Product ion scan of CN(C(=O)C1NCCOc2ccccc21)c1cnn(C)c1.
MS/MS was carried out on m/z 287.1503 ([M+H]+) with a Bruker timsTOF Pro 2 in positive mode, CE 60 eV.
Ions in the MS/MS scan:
data <- data.frame(mz = c(148.076, 131.050, 91.055, 103.055, 77.039, 121.065, 120.045, 133.053, 146.060, 107.050, 120.081, 118.066, 93.071, 130.066, 119.051, 79.054),
  intensity = c(100, 41, 37, 36, 26, 20, 19, 11, 10, 9, 7, 7, 7, 7, 5, 3))
